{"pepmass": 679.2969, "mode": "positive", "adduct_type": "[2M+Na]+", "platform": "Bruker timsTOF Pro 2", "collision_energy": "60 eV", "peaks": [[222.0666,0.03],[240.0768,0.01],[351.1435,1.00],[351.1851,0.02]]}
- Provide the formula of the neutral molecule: C17H20N4O3
- Identify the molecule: 1-[3-(4-phenyl-4H-1,2,4-triazol-3-yl)propanoyl]piperidine-3-carboxylic acid
- Annotation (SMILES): O=C(O)C1CCCN(C(=O)CCc2nncn2-c2ccccc2)C1
